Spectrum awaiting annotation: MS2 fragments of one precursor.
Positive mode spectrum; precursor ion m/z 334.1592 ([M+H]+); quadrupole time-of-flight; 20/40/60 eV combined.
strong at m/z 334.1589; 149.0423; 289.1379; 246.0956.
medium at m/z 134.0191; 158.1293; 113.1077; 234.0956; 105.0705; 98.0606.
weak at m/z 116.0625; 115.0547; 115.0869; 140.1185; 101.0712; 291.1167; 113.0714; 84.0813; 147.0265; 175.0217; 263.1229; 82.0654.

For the [M+H]+ case the neutral comes to 334.1592 - 1.0073 = 333.1519 Da.
Formula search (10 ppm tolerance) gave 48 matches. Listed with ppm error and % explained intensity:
C8H25FN7O2PS +2.1 ppm, 94%
C17H23N3O2S +2.5 ppm, 100%
C10H20FN9OS +7.1 ppm, 82%
The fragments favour C17H23N3O2S (+2.5 ppm; RDBE 8).
Proposed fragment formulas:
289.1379 C16H21N2OS+, loss of formamide (or NH3 + CO) (CH3NO)
246.0956 C14H16NOS+, loss of C3H8N2O
234.0956 C13H16NOS+, loss of C4H8N2O
158.1293 C7H16N3O+, loss of C10H8OS
149.0423 C9H9S+, loss of C8H15N3O2
134.0191 C8H6S+, loss of C9H18N3O2
113.1077 C6H13N2+, loss of C11H11NO2S
105.0705 C8H9+, loss of C9H15N3O2S
98.0606 C5H8NO+, loss of C12H16N2OS
For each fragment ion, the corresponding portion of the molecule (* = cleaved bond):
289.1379 *CN1CCCN(C(=O)C2Cc3ccc(C)cc3S2)CC1
158.1293 *N1CCCN(CC(N)=O)CC1
149.0423 *C1Cc2ccc(C)cc2S1
134.0191 *c1ccc2c(c1)SC(*)C2
The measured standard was 2-[4-(6-methyl-2,3-dihydro-1-benzothiophene-2-carbonyl)-1,4-diazepan-1-yl]acetamide (C17H23N3O2S), SMILES Cc1ccc2c(c1)SC(C(=O)N1CCCN(CC(N)=O)CC1)C2.
